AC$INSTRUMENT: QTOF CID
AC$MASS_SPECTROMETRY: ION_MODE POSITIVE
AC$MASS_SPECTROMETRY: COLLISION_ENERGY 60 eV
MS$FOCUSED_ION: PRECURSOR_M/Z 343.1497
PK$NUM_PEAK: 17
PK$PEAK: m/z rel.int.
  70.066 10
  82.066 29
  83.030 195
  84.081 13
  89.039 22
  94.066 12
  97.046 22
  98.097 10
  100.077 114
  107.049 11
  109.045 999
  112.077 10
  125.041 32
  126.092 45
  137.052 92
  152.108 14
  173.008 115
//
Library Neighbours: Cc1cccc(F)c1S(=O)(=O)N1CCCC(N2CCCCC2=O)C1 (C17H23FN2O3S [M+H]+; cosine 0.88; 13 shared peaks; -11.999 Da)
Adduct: [M+H]+
Formula: C16H23FN2O3S
Precursor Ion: C16H24FN2O3S+
Fragments: 173.008 C7H6FO2S+, 109.045 C7H6F+, 100.077 C5H10NO+
Groups: tertiary amine, sulfonamide, benzene ring, morpholine, pyrrolidine, aryl fluoride
Smiles: Cc1ccc(F)c(S(=O)(=O)N2CCCC2CN2CCOCC2)c1
